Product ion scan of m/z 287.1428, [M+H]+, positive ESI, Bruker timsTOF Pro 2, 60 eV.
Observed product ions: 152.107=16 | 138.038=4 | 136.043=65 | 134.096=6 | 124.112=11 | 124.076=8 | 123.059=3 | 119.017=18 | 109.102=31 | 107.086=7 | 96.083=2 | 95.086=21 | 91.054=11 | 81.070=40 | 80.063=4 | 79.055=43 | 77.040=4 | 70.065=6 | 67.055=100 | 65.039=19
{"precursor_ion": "C13H23N2O3S+", "fragments": "136.043 C4H10NO2S+, 119.017 C4H7O2S+, 109.102 C8H13+, 95.086 C7H11+, 81.070 C6H9+, 79.055 C6H7+, 67.055 C5H7+, 65.039 C5H5+", "formula": "C13H22N2O3S", "name": "1-[2-(cyclohex-1-en-1-yl)ethyl]-3-(1,1-dioxo-1lambda6-thiolan-3-yl)urea", "smiles": "O=C(NCCC1=CCCCC1)NC1CCS(=O)(=O)C1"}
